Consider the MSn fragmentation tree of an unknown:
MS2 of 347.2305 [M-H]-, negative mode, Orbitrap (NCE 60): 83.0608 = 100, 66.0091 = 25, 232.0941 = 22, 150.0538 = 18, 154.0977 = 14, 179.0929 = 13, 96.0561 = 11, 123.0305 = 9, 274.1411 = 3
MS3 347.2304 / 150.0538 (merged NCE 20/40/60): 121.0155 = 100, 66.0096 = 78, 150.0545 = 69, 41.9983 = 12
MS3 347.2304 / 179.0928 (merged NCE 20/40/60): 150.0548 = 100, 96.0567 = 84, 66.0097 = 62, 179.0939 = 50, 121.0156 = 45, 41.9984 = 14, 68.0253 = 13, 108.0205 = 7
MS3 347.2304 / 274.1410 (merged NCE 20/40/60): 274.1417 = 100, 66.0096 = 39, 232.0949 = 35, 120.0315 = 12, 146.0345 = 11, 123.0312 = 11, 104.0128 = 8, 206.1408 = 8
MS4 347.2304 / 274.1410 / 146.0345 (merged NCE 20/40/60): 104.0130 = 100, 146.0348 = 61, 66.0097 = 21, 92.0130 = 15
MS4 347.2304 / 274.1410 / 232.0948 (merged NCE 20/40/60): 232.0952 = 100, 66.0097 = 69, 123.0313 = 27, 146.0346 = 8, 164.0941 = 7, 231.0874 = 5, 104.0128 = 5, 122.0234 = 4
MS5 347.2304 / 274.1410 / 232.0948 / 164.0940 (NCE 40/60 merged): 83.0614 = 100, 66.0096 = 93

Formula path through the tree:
C16H27N8O-, minus C4H11N gives C12H16N7O-, minus C3H6 gives C9H10N7O-
Which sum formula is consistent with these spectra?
C16H28N8O
Structure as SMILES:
CCN(CC)C(=O)CN(C#N)c1nc(NC(C)C)nc(NC(C)C)n1
Name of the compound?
2-[[4,6-bis(isopropylamino)-1,3,5-triazin-2-yl](cyano)amino]-N,N-diethylacetamide
